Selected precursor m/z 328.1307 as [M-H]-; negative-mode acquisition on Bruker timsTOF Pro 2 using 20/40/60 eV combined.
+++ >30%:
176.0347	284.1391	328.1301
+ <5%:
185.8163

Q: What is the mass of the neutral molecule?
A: 329.1376
Q: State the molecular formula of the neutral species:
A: C17H19N3O4
Q: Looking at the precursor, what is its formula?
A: C17H18N3O4-
Q: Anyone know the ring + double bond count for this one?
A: 10
Q: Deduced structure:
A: Cc1ccc(NC(=O)c2ccn(C3CCOCC3)n2)cc1C(=O)O
